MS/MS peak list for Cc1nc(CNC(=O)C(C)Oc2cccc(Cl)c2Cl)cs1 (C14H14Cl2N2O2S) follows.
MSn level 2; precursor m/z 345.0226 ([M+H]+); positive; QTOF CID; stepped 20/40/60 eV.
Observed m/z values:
      M/Z       int
   70.996       196
  100.022        23
  112.022      1000
  125.016        76
  126.037        58
  127.034       157
  153.025        22
  154.019        72
  155.064        20
  183.059        25
  184.067        94
  188.987        68
  345.023       561
